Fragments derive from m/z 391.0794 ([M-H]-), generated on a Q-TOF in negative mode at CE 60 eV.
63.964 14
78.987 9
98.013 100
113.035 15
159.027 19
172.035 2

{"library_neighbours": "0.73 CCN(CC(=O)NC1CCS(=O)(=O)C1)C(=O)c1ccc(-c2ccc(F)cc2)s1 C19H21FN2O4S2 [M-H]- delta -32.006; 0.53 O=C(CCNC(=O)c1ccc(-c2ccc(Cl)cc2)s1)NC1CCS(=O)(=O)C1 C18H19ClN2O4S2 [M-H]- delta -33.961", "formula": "C18H20N2O4S2", "fragments": "159.027 C10H7S-; 113.035 C4H5N2O2-; 63.964 O2S-", "smiles": "CN(CC(=O)NC1CCS(=O)(=O)C1)C(=O)c1ccc(-c2ccccc2)s1", "name": "N-(1,1-dioxo-1lambda6-thiolan-3-yl)-2-[N-methyl-1-(5-phenylthiophen-2-yl)formamido]acetamide"}
